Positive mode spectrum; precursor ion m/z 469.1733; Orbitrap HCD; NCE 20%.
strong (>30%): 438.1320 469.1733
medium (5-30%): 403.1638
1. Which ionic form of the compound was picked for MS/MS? [M+H]+
2. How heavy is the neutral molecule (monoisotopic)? 468.1677
3. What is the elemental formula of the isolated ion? C23H26ClN6O3+
4. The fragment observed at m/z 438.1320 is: C22H21ClN5O3+
5. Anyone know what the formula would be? C23H25ClN6O3
6. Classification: Oxazinanes / Morpholines
7. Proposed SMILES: CNC(=O)c1ccccc1Nc1nc(Nc2ccc(N3CCOCC3)cc2OC)ncc1Cl
